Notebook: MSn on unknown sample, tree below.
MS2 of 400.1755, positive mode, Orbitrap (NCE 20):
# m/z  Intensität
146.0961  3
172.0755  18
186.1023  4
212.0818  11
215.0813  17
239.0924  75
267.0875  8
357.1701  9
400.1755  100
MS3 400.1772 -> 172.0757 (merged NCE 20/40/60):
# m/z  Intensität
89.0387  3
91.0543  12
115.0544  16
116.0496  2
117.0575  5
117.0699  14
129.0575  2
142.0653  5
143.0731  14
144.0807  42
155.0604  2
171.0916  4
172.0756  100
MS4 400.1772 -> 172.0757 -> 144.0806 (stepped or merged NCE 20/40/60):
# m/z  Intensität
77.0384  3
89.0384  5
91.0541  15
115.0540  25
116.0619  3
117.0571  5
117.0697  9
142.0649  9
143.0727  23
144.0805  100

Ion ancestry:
C23H22N5O2+ -(C12H12N4O)-> C11H10NO+ -(CO)-> C10H10N+
{"adduct": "[M+H]+", "formula": "C23H21N5O2", "smiles": "Cc1nc(-c2ccccc2)cc2nn(CC(=O)N3CCCc4ccccc43)c(=O)n12"}
